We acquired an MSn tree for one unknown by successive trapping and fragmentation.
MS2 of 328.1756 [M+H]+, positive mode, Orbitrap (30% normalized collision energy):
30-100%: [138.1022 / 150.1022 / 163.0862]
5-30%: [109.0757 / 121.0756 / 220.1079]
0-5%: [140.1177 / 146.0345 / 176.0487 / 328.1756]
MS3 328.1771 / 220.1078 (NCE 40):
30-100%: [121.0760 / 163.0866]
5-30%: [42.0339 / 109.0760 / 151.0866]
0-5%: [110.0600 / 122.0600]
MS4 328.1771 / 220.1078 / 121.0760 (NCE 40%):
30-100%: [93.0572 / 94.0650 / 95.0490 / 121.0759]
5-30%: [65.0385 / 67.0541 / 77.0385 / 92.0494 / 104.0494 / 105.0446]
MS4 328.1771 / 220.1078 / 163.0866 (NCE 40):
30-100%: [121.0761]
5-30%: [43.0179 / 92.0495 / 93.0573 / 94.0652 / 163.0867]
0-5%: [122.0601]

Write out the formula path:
C17H22N5O2+, minus C6H8N2 gives C11H14N3O2+, minus C4H5NO2 gives C7H9N2+
C17H22N5O2+, minus C6H8N2 gives C11H14N3O2+, minus C2H3NO gives C9H11N2O+
{"formula": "C17H21N5O2", "smiles": "n1cc2c([nH]1)C(C)CN(CC(=O)Nc1cccc(NC(C)=O)c1)C2"}
